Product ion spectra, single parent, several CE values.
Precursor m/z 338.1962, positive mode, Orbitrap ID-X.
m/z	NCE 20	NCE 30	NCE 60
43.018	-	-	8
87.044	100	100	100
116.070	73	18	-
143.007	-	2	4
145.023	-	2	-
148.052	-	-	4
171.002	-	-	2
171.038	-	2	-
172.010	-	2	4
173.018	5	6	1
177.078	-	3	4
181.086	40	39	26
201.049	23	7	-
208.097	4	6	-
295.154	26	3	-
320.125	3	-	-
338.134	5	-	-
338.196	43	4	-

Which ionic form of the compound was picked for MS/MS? [M+H]+
What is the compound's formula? C18H27NO5
Putative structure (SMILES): COc1cc(C2NCCC3(OCCO3)C2(C)C)cc(OC)c1OC
